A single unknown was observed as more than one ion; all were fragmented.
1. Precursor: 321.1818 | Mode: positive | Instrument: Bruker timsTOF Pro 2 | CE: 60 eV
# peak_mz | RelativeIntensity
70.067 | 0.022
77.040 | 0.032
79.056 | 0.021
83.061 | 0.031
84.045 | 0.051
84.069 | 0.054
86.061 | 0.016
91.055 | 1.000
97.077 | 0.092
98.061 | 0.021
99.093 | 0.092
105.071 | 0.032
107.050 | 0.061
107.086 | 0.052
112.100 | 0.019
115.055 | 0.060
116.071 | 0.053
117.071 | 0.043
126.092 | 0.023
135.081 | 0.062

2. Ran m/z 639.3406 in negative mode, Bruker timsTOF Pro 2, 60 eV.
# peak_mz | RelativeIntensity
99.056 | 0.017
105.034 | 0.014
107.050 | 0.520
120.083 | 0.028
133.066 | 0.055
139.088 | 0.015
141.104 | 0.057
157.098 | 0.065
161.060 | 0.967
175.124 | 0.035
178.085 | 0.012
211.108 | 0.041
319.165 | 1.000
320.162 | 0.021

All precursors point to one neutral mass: 320.1745 from 321.1818 as [M+H]+; 320.1739 from 639.3406 as [2M-H]-.
formula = C17H24N2O4
fragments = from the [M+H]+ precursor, 135.081 C9H11O+; 107.050 C7H7O+; 99.093 C5H11N2+; 97.077 C5H9N2+; 91.055 C7H7+
smiles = Cc1ccccc1OC(C)C(=O)N1CCN(CCC(=O)O)CC1
